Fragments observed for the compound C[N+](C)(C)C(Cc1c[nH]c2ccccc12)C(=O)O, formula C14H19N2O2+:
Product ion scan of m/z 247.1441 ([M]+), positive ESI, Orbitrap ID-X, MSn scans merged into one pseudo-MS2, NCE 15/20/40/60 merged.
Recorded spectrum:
**Major** 60.0807,91.0542,118.0651,146.0600,188.0708
**Moderate** 65.0386,115.0542,117.0573,117.0698,142.0651,143.0730,144.0808,170.0602,247.1446
**Minor** 116.0620
